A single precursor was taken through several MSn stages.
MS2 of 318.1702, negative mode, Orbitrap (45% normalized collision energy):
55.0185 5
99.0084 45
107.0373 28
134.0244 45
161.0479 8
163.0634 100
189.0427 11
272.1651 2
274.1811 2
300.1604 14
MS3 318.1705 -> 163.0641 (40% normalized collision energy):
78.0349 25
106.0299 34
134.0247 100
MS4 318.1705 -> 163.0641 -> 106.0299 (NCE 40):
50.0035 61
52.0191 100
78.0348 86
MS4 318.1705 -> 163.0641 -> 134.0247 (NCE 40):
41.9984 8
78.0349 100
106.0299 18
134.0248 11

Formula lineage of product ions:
C18H24NO4- -(C9H15O2)-> C9H9NO2- -(C3H5O)-> C6H4NO-
C18H24NO4- -(C9H15O2)-> C9H9NO2- -(C2H5)-> C7H4NO2-
ADDUCT: [M-H]-
FORMULA: C18H25NO4
SMILES: O=C(O)CCC(=O)Nc1ccc(OCCC2CCCCC2)cc1
